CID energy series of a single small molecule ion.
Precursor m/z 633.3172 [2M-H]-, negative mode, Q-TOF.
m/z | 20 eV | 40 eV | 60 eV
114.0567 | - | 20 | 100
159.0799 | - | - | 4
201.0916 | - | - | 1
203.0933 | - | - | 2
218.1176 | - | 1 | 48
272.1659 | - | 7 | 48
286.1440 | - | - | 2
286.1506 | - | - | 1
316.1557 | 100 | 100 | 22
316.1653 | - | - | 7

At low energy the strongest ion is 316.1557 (C18H22NO4-), but at high energy 114.0567 (C5H8NO2-) outgrows it.
1. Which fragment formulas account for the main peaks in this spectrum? 316.1557 C18H22NO4-, 272.1659 C17H22NO2-, 218.1176 C13H16NO2-, 114.0567 C5H8NO2-
2. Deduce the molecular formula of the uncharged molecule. C18H23NO4
3. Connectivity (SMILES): COc1ccc2c(c1)CCCC2CC(=O)N1CCC(C(=O)O)C1
4. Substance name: 1-[2-(6-methoxy-1,2,3,4-tetrahydronaphthalen-1-yl)acetyl]pyrrolidine-3-carboxylic acid
